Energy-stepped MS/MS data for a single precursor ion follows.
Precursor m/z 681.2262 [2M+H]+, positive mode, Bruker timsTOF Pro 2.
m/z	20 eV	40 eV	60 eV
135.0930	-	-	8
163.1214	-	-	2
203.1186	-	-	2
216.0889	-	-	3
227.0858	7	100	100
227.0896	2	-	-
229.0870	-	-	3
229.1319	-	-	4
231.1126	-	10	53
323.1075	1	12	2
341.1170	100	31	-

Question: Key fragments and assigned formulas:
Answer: 231.1126 C13H15N2O2+
Question: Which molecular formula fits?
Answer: C15H20N2O5S
Question: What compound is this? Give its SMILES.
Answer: Cc1ccc(NC(=O)C(C)(C)C(=O)O)cc1N1CCCS1(=O)=O
